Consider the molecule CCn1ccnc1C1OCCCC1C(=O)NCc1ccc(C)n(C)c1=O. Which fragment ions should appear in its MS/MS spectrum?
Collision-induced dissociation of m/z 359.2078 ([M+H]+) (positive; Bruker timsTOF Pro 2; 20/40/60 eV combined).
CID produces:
strong (>30%): 359.2086 [C19H27N4O3+] 207.1137 [C11H15N2O2+] 181.1344 [C10H17N2O+] 136.0764 [C8H10NO+]
medium (5-30%): 179.0825 [C9H11N2O2+] 163.1237 [C10H15N2+] 135.0923 [C8H11N2+] 133.0766 [C8H9N2+] 123.0557 [C6H7N2O+] 121.0765 [C7H9N2+] 111.0446 [C6H7O2+] 108.0812 [C7H10N+]
weak (<5%): 224.1399 [C11H18N3O2+] 161.1076 [C10H13N2+] 106.0656 [C7H8N+]
Ion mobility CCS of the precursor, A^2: 183.2
